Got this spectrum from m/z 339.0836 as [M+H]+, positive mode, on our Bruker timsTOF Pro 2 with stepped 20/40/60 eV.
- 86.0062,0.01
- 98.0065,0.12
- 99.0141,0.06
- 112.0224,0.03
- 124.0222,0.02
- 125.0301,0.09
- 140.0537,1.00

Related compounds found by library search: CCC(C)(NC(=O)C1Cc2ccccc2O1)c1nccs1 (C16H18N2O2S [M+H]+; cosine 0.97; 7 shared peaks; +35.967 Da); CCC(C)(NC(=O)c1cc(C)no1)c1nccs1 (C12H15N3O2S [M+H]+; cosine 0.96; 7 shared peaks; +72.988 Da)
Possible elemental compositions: C15H18N2O3S2 (+1.3 ppm), C10H19ClF3N2O3P (-3.2 ppm), C9H20F2N2O5S2 (-5.5 ppm), C14H13F2N4O2P (+5.6 ppm), C11H15F5O6 (-7.6 ppm); 107 CHNOPSFCl formulas within 10 ppm
Formula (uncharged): C15H18N2O3S2
Suggested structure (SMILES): CCC(C)(NS(=O)(=O)c1ccc2c(c1)CCO2)c1nccs1
Identify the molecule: N-[2-(1,3-thiazol-2-yl)butan-2-yl]-2,3-dihydro-1-benzofuran-5-sulfonamide
